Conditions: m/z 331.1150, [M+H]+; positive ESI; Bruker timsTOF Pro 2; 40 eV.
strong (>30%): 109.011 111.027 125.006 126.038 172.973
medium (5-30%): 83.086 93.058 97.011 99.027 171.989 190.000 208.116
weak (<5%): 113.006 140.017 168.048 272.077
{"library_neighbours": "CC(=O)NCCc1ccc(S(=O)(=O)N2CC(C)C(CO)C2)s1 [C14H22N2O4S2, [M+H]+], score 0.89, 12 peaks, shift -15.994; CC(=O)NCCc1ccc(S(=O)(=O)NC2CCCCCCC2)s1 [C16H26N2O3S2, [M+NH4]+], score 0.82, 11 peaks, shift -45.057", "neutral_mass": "330.1072", "formula": "C14H22N2O3S2", "rdbe": "5", "smiles": "CC(=O)NCCc1ccc(S(=O)(=O)NCC2CCCC2)s1", "name": "N-(2-{5-[(cyclopentylmethyl)sulfamoyl]thiophen-2-yl}ethyl)acetamide"}
